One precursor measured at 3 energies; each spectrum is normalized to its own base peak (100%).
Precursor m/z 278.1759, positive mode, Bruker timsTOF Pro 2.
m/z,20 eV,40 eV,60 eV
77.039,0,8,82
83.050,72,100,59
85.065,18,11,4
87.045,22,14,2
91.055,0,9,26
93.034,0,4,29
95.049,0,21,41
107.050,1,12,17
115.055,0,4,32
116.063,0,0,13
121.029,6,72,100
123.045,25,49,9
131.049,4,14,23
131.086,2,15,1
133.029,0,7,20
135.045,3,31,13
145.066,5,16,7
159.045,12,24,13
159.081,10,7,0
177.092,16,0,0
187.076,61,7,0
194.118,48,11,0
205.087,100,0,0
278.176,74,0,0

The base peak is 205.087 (C12H13O3+) when the collision energy is low and 121.029 (C7H5O2+) when it is high.
- In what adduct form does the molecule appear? [M+H]+
- Major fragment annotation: 205.087 C12H13O3+; 194.118 C11H16NO2+; 187.076 C12H11O2+; 177.092 C11H13O2+; 159.081 C11H11O+; 159.045 C10H7O2+; 145.066 C10H9O+; 135.045 C8H7O2+
- Proposed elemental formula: C16H23NO3
- SMILES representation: CC(C)CNC(=O)c1ccccc1OCC1CCCO1
- Compound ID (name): N-(2-methylpropyl)-2-[(oxolan-2-yl)methoxy]benzamide
